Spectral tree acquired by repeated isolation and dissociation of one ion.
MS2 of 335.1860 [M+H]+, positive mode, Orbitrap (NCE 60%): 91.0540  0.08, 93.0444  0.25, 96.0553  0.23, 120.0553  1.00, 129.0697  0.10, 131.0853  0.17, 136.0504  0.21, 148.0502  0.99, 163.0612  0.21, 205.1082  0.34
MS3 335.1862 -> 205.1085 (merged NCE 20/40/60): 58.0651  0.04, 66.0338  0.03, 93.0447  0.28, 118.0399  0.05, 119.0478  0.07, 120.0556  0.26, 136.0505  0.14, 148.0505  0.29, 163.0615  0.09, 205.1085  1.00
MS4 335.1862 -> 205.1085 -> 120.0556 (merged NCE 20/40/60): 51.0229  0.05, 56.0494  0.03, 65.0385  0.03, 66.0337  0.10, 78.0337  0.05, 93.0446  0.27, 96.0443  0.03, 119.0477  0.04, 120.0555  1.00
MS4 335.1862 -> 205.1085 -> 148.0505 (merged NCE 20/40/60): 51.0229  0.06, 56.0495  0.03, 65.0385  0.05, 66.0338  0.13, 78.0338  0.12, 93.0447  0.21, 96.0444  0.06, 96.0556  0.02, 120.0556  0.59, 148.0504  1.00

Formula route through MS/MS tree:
C20H23N4O+ -(C10H10)-> C10H13N4O+ -(C4H7NO)-> C6H6N3+
C20H23N4O+ -(C10H10)-> C10H13N4O+ -(C3H7N)-> C7H6N3O+
FORMULA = C20H22N4O
SMILES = CCCN(C(=O)c1ccc2nncn2c1)C1CCc2ccccc2C1
